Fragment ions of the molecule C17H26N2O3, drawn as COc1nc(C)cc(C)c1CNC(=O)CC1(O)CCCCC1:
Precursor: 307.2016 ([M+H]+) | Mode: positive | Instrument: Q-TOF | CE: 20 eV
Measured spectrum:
120.081:3 138.092:47 150.092:100 289.192:15 307.202:73
Collision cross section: 174.8
